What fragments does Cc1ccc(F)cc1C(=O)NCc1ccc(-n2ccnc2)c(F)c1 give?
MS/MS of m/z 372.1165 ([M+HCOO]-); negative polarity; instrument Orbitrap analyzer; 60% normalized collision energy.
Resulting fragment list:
# dominant, 30-100%
159.056, 44.998, 161.051 [C9H6FN2-], 109.045 [C7H6F-], 141.045 [C9H5N2-]
# intermediate, 5-30%
41.998 [CNO-], 89.039 [C7H5-], 216.057, 91.030
